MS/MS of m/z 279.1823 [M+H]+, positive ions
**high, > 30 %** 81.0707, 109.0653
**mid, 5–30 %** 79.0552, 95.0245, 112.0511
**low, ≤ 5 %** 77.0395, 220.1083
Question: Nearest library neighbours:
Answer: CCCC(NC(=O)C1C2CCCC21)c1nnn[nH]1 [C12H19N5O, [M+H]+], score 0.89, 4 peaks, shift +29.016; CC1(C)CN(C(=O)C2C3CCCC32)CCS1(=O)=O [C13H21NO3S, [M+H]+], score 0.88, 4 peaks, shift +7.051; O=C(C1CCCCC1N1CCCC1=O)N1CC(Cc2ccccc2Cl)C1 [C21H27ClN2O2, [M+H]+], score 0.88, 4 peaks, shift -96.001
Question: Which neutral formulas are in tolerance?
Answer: C14H22N4O2 (+2.7 ppm), C14H30OS2 (+4.4 ppm), C11H26N4O2S (-9.4 ppm); 8 CHNOPSFCl formulas within 10 ppm
Question: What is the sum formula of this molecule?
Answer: C14H22N4O2
Question: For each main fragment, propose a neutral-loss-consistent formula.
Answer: 109.0653 C7H9O+; 95.0245 C4H3N2O+; 81.0707 C6H9+
Question: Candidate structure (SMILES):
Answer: O=C(NC1CCCCC1C(N)=O)c1ccnn1C(C)C
Question: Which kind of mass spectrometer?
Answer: Bruker timsTOF Pro 2
Question: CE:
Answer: 40 eV
Question: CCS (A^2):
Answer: 169.3
